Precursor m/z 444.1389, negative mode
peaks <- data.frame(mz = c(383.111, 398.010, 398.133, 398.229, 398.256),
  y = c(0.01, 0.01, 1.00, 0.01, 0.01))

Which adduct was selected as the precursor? [M+HCOO]-. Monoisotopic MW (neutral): 399.1406. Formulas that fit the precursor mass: C18H20F3N3O4 (+0.3 ppm), C10H22ClF4N7O3 (-0.5 ppm), C16H17N9O4 (+0.9 ppm), C14H27FN3O5PS (+3.5 ppm); 68 CHNOPSFCl formulas within 5 ppm. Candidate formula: C18H20F3N3O4. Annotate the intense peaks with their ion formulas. 398.133 C18H19F3N3O4-. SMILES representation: COc1cc(NC(=O)Cn2nc(C(F)(F)F)c3c2CCC3)cc(OC)c1OC. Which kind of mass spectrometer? Orbitrap ID-X. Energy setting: 15% (normalized).
